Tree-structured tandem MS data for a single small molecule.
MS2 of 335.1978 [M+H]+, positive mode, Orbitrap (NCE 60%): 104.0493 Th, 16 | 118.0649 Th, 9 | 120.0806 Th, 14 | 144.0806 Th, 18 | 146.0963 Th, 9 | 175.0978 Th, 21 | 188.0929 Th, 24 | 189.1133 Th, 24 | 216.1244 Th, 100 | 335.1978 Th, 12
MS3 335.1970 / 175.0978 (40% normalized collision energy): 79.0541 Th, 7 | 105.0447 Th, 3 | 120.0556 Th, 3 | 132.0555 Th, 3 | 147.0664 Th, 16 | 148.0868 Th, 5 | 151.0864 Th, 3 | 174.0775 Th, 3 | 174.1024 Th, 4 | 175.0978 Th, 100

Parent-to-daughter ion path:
C19H23N6+, minus C10H12N2 gives C9H11N4+
{"formula": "C19H22N6", "smiles": "c1ccc(N2CCN(c3c4c(nc5ncnn35)CCCC4)CC2)cc1"}
